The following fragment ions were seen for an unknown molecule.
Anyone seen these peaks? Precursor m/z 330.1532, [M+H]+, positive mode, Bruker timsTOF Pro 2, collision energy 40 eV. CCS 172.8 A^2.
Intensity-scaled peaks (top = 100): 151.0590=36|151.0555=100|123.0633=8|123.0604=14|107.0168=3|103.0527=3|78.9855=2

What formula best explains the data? C16H24FNO3S. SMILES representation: Cc1cc(C(=O)N(CCS(C)(=O)=O)C(C)(C)C)cc(C)c1F.
